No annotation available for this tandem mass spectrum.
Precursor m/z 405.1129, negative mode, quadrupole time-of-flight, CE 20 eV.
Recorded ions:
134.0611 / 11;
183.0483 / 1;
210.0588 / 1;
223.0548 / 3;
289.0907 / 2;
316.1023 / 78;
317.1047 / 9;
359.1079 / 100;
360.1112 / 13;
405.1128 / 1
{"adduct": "[M+HCOO]-", "formula": "C18H20N2O4S", "smiles": "CCS(=O)(=O)c1ccc(CNC(=O)NC2COc3ccccc32)cc1"}
